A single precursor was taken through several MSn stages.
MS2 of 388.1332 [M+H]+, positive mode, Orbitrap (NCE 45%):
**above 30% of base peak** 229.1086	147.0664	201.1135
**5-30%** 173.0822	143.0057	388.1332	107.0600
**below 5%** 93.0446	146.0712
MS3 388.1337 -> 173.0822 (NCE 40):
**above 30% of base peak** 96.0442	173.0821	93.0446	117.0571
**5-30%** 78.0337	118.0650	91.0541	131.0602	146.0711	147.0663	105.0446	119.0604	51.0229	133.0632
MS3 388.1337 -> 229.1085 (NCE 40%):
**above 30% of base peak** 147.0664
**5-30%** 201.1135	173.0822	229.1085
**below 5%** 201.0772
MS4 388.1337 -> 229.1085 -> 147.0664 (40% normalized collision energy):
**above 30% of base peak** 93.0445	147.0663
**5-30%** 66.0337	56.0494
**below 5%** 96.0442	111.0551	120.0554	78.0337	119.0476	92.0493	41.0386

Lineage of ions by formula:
C19H20ClFN5O+ -(C10H11ClFNO)-> C9H9N4+
C19H20ClFN5O+ -(C7H7ClFN)-> C12H13N4O+ -(C5H6O)-> C7H7N4+
Chemical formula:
C19H19ClFN5O
Identify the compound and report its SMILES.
O=C(NCc1ccc(F)c(Cl)c1)C1CCN(c2nnc3ccccn23)CC1
Proper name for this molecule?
N-[(3-CHLORO-4-FLUOROPHENYL)METHYL]-1-{[1,2,4]TRIAZOLO[4,3-A]PYRIDIN-3-YL}PIPERIDINE-4-CARBOXAMIDE
